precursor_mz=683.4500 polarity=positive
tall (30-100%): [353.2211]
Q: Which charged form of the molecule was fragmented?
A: [2M+Na]+
Q: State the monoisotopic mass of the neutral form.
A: 330.2307
Q: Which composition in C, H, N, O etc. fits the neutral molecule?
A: C20H30N2O2
Q: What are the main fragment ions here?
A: 353.2211 C20H30N2NaO2+
Q: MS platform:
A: Bruker timsTOF Pro 2
Q: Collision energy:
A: 40 eV
Q: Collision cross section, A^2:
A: 253.1
